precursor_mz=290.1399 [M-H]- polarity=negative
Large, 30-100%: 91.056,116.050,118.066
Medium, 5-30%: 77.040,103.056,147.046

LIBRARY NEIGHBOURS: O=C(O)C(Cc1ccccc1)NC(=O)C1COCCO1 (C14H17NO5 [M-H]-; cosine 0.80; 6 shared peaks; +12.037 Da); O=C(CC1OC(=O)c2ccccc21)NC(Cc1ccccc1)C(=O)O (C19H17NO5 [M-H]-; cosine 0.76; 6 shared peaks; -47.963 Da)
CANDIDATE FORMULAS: C16H21NO4 (+0.4 ppm), C11H22ClN5O2 (+3.3 ppm), C6H20ClF2N9 (-9.1 ppm); 17 CHNOPSFCl formulas within 10 ppm
FORMULA: C16H21NO4
SMILES: CC1CC(C)C(C(=O)NC(Cc2ccccc2)C(=O)O)O1
INSTRUMENT: Bruker timsTOF Pro 2
COLLISION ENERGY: 60 eV
CCS: 169.7
